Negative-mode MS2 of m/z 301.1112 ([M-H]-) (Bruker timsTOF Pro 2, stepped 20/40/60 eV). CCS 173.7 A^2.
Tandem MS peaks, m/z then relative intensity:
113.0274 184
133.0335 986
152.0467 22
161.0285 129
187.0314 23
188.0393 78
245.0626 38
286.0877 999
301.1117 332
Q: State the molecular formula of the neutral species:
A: C15H15FN4O2
Q: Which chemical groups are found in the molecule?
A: amide; methoxy; benzene ring; indole; pyrazole; aryl fluoride
Q: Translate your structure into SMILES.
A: COc1c(NC(=O)c2cc3c(F)cccc3[nH]2)c(C)nn1C
